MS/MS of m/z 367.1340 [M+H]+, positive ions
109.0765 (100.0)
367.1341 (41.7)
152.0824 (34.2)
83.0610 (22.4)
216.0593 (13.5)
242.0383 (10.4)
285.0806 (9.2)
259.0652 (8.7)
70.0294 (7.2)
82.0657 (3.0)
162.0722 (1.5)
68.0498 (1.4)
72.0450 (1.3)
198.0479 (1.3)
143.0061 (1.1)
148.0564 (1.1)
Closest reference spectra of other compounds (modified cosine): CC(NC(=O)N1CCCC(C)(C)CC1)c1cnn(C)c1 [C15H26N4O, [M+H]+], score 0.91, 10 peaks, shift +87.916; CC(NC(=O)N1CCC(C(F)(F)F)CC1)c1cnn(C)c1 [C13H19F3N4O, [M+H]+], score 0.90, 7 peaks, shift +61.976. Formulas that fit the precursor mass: C17H20ClFN4O2 (+2.3 ppm), C10H22F4N6S2 (-4.4 ppm), C13H22F4O7 (-9.4 ppm); 111 CHNOPSFCl formulas within 10 ppm. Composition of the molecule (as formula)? C17H20ClFN4O2. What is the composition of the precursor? C17H21ClFN4O2+. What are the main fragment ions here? 285.0806 C13H15ClFN2O2+; 259.0652 C11H13ClFN2O2+; 242.0383 C11H10ClFNO2+; 216.0593 C10H12ClFNO+; 152.0824 C7H10N3O+; 109.0765 C6H9N2+; 83.0610 C4H7N2+; 70.0294 C3H4NO+. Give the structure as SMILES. c1c(F)ccc(C2CN(C(=O)NC(C)c3cnn(C)c3)CCO2)c1Cl. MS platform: Bruker timsTOF Pro 2. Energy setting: stepped 20/40/60 eV. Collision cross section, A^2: 190.2.
